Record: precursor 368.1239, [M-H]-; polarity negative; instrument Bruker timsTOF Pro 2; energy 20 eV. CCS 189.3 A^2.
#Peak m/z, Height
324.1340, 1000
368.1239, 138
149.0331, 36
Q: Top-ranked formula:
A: C17H18F3N3O3
Q: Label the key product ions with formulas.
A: 324.1340 C16H17F3N3O-, 149.0331 C5H4F3N2-
Q: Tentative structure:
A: Cc1cn(C(C)(C)C(=O)Nc2cccc(CC(=O)O)c2)nc1C(F)(F)F
